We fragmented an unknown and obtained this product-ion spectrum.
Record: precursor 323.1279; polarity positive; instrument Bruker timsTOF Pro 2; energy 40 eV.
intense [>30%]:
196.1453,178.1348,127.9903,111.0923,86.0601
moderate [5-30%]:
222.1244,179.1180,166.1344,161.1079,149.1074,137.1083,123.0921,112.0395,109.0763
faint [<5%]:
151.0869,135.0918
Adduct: [M+H]+
Formula: C15H19ClN4O2
Smiles: Cc1nn(C)c(C)c1C1OCCC1NC(=O)c1cc(Cl)c[nH]1
